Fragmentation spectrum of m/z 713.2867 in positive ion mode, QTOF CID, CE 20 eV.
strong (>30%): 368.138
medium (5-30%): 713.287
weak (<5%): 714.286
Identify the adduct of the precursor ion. [2M+Na]+
Formula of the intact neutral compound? C18H20FN3O3
